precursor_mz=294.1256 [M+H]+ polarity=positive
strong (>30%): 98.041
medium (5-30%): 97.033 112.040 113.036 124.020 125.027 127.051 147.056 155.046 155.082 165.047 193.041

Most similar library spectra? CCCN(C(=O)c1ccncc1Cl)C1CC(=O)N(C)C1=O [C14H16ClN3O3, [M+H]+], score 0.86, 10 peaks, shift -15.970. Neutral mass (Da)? 293.1176. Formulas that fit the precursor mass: C14H16FN3O3 (+2.6 ppm), C8H18F3N3O5 (-5.2 ppm), C8H17FN7O2P (+6.1 ppm), C22H15N (-7.3 ppm), C12H16ClN7 (+9.4 ppm); 28 CHNOPSFCl formulas within 10 ppm. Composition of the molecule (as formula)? C14H16FN3O3. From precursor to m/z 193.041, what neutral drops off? C5H11NO. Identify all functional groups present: amide; imide; pyridine; aryl fluoride. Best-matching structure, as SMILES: CCCN(C(=O)c1ccncc1F)C1CC(=O)N(C)C1=O. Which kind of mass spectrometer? Bruker timsTOF Pro 2. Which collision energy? 40 eV. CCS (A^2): 172.3.
